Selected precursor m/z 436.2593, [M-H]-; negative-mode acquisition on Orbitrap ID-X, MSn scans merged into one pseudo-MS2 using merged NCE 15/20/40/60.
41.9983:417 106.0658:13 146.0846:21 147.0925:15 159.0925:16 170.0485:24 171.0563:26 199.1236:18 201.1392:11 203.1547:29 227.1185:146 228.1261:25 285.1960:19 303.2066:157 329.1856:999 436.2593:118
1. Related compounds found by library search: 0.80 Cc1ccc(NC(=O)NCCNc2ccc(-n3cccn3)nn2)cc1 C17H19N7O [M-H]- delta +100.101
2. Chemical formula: C26H35N3O3
3. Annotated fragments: 329.1856 C19H25N2O3-, 303.2066 C18H27N2O2-, 41.9983 CNO-
4. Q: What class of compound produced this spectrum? Benzenoids > Benzene and substituted derivatives > N-phenylureas
5. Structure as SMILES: Cc1ccc(NC(=O)Nc2cc(C3CC3C(=O)O)ccc2N(CC(C)C)CC(C)C)cc1
6. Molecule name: IDO-IN-4
